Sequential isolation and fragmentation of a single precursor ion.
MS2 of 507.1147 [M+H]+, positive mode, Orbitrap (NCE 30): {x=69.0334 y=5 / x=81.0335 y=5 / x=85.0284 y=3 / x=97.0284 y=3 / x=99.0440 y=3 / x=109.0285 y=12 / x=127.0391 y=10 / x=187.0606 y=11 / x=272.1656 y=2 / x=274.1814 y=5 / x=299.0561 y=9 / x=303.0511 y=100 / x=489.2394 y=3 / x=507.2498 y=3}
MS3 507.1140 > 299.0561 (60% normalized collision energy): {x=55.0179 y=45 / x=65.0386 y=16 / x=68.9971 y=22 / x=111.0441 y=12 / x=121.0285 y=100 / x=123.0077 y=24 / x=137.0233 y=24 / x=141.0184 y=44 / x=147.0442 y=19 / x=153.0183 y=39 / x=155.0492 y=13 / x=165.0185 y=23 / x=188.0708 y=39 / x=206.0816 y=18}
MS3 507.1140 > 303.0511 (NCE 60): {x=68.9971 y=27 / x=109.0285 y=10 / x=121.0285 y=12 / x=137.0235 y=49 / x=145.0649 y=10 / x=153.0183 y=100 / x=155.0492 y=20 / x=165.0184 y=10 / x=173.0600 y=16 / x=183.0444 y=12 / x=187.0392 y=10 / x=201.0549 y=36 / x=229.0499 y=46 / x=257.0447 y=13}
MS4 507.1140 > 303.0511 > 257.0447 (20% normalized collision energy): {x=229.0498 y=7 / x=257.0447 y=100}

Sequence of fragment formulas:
C23H23O13+ -(C7H12O7)-> C16H11O6+
C23H23O13+ -(C8H12O6)-> C15H11O7+ -(CH2O2)-> C14H9O5+
Q: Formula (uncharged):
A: C23H22O13
Q: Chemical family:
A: Flavonoids / Flavonoid glycosides
Q: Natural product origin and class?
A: Shikimates and Phenylpropanoids; Flavonoids
Q: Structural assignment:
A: CC(=O)OCC1OC(Oc2c(-c3ccc(O)c(O)c3)oc3cc(O)cc(O)c3c2=O)C(O)C(O)C1O
